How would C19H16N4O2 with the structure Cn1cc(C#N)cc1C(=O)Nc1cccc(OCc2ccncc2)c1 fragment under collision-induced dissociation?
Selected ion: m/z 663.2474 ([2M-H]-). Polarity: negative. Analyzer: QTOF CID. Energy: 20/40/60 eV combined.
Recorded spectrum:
peak 225.067 I=20 (C13H9N2O2-)
peak 238.064 I=113 (C13H8N3O2-)
peak 331.120 I=999 (C19H15N4O2-)
